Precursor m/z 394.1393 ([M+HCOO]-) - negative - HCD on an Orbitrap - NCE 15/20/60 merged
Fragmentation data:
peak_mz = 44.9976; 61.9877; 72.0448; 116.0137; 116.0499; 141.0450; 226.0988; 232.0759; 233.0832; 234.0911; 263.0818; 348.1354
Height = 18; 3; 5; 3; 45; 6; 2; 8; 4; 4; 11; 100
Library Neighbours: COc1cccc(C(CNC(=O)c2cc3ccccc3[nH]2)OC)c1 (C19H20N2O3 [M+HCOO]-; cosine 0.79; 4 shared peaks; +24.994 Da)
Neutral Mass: 349.1426
Formula: C20H19N3O3
Groups: amide; secondary amine; benzene ring; indole
Smiles: CNC(=O)C1Cc2c([nH]c3ccccc23)C(c2ccc3c(c2)OCO3)N1
